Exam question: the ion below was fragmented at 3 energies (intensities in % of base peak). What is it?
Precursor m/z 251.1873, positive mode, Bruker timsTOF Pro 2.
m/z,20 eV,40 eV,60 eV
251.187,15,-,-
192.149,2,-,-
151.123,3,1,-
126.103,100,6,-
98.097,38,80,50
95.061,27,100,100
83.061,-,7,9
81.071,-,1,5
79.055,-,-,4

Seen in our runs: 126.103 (C6H12N3+) tops the low-energy scan, 95.061 (C5H7N2+) tops the high-energy scan.
Q: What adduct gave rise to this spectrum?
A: [M+H]+
Q: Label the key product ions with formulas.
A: 126.103 C6H12N3+; 98.097 C6H12N+; 95.061 C5H7N2+
Q: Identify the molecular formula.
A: C13H22N4O
Q: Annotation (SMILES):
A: CN(Cc1nccn1C)C(=O)C1CCCCCN1
